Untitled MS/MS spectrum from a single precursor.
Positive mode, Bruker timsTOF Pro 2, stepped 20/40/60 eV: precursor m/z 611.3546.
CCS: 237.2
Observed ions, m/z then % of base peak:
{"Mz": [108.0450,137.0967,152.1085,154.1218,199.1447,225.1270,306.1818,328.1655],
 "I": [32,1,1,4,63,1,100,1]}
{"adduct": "[2M+H]+", "formula": "C16H23N3O3", "smiles": "Cc1[nH]ccc1C(=O)N1CCC(C2CCC(C(N)=O)O2)CC1"}
